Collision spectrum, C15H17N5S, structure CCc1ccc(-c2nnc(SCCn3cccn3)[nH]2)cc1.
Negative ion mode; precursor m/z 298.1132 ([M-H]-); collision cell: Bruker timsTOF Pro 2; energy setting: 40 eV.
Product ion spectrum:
LARGE, above 30% of base peak: [204.060 [C10H10N3S-]]
MEDIUM, 5-30%: [230.075 [C12H12N3S-],172.088 [C10H10N3-],67.030 [C3H3N2-]]
SMALL, below 5%: [203.052 [C10H9N3S-],175.046,130.065]
Collision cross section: 177.2
